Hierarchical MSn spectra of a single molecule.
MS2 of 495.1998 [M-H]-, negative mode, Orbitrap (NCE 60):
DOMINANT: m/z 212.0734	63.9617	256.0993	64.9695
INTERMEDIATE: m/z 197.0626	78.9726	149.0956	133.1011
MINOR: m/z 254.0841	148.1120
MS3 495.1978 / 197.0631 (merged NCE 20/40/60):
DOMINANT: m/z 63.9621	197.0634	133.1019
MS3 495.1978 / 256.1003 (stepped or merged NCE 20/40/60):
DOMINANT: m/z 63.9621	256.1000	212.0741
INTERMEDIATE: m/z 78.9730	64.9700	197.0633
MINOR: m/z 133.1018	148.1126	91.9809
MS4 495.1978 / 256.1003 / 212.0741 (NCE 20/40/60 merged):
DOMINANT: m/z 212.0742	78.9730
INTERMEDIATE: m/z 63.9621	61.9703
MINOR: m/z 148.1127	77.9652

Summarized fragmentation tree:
C24H35N2O5S2-, minus C14H22N2O3S gives C10H13O2S-
C24H35N2O5S2-, minus C12H17NO2S gives C12H18NO3S-, minus C2H4O gives C10H14NO2S-
1. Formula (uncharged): C24H36N2O5S2
2. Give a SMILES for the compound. Cc1cc(C)c(C)c(S(=O)(=O)NCCN(CCO)S(=O)(=O)c2c(C)c(C)cc(C)c2C)c1C
